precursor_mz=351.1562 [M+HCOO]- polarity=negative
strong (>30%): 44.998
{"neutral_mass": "306.1580", "formula": "C16H22N2O4", "smiles": "O=C(NCC1COc2ccccc2O1)NC1CCC(O)CC1", "instrument": "Orbitrap ID-X", "collision_energy": "NCE 20"}
